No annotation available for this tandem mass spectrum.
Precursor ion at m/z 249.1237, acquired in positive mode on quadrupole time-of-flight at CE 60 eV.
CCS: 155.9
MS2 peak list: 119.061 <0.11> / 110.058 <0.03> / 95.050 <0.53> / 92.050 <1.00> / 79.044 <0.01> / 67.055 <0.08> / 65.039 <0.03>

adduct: [M+H]+
neutral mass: 248.1161
precursor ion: C13H17N2O3+
fragments: 119.061 C7H7N2+, 95.050 C6H7O+, 92.050 C6H6N+
formula: C13H16N2O3
rdbe: 7
groups: carboxylic acid, amide, pyridine
smiles: Cc1cccc(C(=O)NC2CCCC2C(=O)O)n1
